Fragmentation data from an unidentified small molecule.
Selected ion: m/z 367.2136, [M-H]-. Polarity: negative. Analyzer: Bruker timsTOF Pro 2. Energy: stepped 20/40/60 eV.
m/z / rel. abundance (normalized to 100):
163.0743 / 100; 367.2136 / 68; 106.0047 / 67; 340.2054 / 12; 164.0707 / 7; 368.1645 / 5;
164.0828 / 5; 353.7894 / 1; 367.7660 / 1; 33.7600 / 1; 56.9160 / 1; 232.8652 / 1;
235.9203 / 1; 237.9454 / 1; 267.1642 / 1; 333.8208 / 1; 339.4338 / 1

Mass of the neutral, [M-H]- basis: 367.2136 + 1.0073 = 368.2209 Da
38 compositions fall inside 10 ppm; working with C21H28N4O2 (-0.9 ppm; RDBE 10).
Fragment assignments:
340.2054 C20H26N3O2-, loss of hydrogen cyanide (CHN)
164.0828 C8H10N3O-, loss of C13H17NO
106.0047 C4N3O-, loss of C17H27NO
Structure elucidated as Cc1ccc(C(CNc2oc(CC(C)C)nc2C#N)N2CCOCC2)cc1; its formula is C21H28N4O2.
